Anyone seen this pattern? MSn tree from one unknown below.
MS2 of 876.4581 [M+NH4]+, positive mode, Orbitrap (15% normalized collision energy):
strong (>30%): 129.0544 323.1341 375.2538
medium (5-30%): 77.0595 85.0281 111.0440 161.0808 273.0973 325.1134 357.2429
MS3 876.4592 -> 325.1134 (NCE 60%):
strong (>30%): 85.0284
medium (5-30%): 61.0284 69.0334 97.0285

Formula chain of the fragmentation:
C42H70NO18+ -(C30H49NO8)-> C12H21O10+
Molecular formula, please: C42H66O18. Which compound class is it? Lipids and lipid-like molecules > Steroids and steroid derivatives > Steroid lactones. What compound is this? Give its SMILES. COC1C(O)C(OC2CCC3(C)C(CCC4C3CCC3(C)C(C5=CC(=O)OC5)CCC43O)C2)OC(C)C1OC1OC(COC2OC(CO)C(O)C(O)C2O)C(O)C(O)C1O. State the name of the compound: Thevetin B.
